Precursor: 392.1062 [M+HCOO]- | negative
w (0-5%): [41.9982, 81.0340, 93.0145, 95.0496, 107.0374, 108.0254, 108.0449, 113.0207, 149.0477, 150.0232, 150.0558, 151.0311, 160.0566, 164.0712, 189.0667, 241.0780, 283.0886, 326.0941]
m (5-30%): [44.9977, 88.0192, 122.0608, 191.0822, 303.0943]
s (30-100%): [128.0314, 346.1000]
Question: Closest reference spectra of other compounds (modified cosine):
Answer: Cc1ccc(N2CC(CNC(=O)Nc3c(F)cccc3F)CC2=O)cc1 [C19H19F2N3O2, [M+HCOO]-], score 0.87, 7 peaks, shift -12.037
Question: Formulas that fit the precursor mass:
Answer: C17H15F2N3O3 (-0.4 ppm), C12H21N5O3S2 (-1.7 ppm), C10H15F2N9OS (-2.4 ppm); 43 CHNOPSFCl formulas within 5 ppm
Question: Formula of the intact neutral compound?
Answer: C17H15F2N3O3
Question: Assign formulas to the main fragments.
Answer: 346.1000 C17H14F2N3O3-; 191.0822 C10H11N2O2-; 164.0712 C9H10NO2-; 122.0608 C7H8NO-; 88.0192 C6H2N-
Question: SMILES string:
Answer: Cc1noc(C)c1-c1ccc(CNC(=O)Nc2c(F)cccc2F)o1
Question: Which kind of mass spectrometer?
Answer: Orbitrap ID-X, MSn scans merged into one pseudo-MS2
Question: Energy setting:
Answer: NCE 15/20/40/60 merged
